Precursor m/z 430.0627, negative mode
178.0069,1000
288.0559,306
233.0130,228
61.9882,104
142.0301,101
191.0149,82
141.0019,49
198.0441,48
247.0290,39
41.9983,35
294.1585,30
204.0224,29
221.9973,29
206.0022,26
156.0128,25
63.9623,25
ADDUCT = [M-H]-
NEUTRAL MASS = 431.0707
FORMULA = C20H18ClN3O4S
PRECURSOR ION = C20H17ClN3O4S-
DIAGNOSTIC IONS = 41.9983 = cyanate
SMILES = S(=O)(=O)(c1ccccc1)N1CCN(C(=O)c2cc(=O)[nH]c3ccc(Cl)cc23)CC1
INSTRUMENT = Orbitrap ID-X
COLLISION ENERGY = 60% (normalized)
